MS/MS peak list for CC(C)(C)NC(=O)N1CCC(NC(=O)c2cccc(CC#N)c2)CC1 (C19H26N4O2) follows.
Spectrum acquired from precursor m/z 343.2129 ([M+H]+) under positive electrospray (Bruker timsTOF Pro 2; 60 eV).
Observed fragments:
161.072 ; intensité 2 | 144.045 ; intensité 85 | 134.060 ; intensité 9 | 116.050 ; intensité 100 | 91.054 ; intensité 5 | 89.039 ; intensité 20 | 84.081 ; intensité 12 | 67.055 ; intensité 2
Ion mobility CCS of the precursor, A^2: 186.6
